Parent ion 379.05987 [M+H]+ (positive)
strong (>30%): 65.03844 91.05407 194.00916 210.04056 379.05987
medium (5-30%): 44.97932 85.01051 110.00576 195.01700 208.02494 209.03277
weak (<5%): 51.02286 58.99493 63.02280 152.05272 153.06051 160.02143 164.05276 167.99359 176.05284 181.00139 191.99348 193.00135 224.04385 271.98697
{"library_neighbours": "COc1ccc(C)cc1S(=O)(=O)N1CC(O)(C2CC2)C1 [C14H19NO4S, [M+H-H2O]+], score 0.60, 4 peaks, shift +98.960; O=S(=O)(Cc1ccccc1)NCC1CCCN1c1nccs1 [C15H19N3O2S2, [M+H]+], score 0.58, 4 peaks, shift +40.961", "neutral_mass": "378.0530", "formula": "C17H18N2O2S3", "precursor_ion": "C17H19N2O2S3+", "smiles": "n1c(C(C)C)csc1-c1csc(S(=O)(=O)NCc2ccccc2)c1", "name": "N-BENZYL-4-[4-(PROPAN-2-YL)-1,3-THIAZOL-2-YL]THIOPHENE-2-SULFONAMIDE", "instrument": "Orbitrap ID-X, MSn scans merged into one pseudo-MS2", "collision_energy": "NCE 20/40/45/60 merged"}
